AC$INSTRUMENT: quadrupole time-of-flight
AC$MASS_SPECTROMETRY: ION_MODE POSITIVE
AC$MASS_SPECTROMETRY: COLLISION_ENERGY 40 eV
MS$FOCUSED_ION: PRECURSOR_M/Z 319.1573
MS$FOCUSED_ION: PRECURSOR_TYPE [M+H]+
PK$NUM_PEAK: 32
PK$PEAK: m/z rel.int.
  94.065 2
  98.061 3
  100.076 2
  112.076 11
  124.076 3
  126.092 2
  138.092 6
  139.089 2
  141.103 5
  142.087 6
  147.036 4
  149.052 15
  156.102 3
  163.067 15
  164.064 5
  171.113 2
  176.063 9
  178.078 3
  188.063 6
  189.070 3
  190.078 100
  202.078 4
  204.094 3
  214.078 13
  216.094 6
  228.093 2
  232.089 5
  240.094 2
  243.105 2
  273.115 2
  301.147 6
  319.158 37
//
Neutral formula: C16H19FN4O2
Structure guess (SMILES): c1c(F)ccc2ncnc(N3CCN4CCOCC4(CO)C3)c12
Assigned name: [8-(6-fluoroquinazolin-4-yl)-octahydropyrazino[2,1-c][1,4]oxazin-9a-yl]methanol
